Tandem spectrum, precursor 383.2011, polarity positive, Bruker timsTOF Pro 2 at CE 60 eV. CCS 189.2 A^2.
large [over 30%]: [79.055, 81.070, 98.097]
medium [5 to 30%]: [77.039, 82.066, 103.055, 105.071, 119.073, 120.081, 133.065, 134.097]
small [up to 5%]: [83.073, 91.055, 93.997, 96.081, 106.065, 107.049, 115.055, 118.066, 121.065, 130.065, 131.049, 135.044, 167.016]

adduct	[M+H]+
formula	C19H30N2O4S
smiles	CNS(=O)(=O)c1ccc(CCC(=O)NC2CC(OC(C)C)C2(C)C)cc1
